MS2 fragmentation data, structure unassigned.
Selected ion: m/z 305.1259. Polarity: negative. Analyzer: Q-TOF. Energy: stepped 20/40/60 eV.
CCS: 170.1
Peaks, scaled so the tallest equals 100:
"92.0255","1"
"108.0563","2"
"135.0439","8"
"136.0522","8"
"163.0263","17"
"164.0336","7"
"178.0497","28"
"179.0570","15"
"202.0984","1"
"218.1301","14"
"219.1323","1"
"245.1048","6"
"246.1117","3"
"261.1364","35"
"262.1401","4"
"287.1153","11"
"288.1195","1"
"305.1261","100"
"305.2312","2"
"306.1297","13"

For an [M-H]- ion, the uncharged species has mass 305.1259 + 1.0073 = 306.1332 Da.
Against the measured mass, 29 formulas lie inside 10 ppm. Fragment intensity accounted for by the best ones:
C14H18N4O4 +1.2 ppm, 75%
C14H26O3S2 +2.7 ppm, 70%
C10H22F3N2O3P +3.8 ppm, 75%
Coverage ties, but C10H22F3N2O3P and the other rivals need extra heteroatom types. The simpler C14H18N4O4 is right (+1.2 ppm; RDBE 8).
Fragment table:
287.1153 C14H15N4O3-, loss of water (H2O)
261.1364 C13H17N4O2-, loss of carbon dioxide (CO2)
245.1048 C12H13N4O2-, loss of acetic acid (C2H4O2)
179.0570 C7H7N4O2-, loss of C7H10O2
163.0263 C6H3N4O2-, loss of C8H14O2
The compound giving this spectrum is 2-{1-[(3-methyl-2,6-dioxo-2,3,6,7-tetrahydro-1H-purin-8-yl)methyl]cyclopentyl}acetic acid, C14H18N4O4, SMILES c1(=O)[nH]c(=O)c2[nH]c(CC3(CC(=O)O)CCCC3)nc2n1C.
